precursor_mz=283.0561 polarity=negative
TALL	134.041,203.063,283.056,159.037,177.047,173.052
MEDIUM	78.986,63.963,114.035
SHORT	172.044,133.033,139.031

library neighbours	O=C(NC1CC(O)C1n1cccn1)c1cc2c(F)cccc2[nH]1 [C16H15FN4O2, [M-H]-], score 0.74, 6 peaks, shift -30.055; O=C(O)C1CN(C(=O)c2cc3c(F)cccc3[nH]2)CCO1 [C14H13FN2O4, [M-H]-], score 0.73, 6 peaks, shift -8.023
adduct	[M-H]-
neutral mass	284.0631
formula	C12H13FN2O3S
rdbe	7
smiles	CS(=O)(=O)CCNC(=O)c1c[nH]c2ccc(F)cc12
instrument	Bruker timsTOF Pro 2
collision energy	stepped 20/40/60 eV
ccs	160.6
